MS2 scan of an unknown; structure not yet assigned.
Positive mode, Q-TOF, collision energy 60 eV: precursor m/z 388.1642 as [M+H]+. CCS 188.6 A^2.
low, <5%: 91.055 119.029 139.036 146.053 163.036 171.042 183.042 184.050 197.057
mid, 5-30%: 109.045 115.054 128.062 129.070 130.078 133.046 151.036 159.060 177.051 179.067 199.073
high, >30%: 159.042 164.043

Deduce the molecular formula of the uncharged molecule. C21H20F3N3O
Candidate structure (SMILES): FC(F)(F)c1cccc(C(NCc2nc(Cc3ccccc3)no2)C2CC2)c1
